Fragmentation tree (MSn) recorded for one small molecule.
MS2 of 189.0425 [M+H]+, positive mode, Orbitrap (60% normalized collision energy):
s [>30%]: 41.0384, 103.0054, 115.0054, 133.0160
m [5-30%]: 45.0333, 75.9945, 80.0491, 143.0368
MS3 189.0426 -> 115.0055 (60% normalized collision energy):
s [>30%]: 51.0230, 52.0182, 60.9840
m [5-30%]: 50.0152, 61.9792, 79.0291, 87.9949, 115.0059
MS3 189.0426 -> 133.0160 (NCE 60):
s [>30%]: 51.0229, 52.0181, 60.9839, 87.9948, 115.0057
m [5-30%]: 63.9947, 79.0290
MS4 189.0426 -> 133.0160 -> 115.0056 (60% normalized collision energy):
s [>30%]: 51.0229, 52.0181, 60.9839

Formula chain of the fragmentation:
C7H10ClN2O2+ -(C3H6O2)-> C4H4ClN2+
C7H10ClN2O2+ -(C3H4O)-> C4H6ClN2O+ -(H2O)-> C4H4ClN2+
Question: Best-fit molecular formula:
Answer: C7H9ClN2O2
Question: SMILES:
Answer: CCC(C(=O)O)n1cc(Cl)cn1
